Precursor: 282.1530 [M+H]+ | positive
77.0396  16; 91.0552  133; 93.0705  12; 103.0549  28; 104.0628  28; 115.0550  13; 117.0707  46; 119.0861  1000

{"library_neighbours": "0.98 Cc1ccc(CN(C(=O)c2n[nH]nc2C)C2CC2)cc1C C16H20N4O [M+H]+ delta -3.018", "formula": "C15H23NO2S", "fragments": "119.0861 C9H11+, 117.0707 C9H9+, 91.0552 C7H7+", "smiles": "Cc1ccc(CN2CCCC(S(C)(=O)=O)C2)cc1C", "name": "1-[(3,4-dimethylphenyl)methyl]-3-methanesulfonylpiperidine", "instrument": "Bruker timsTOF Pro 2", "collision_energy": "40 eV", "ccs": "169.7"}
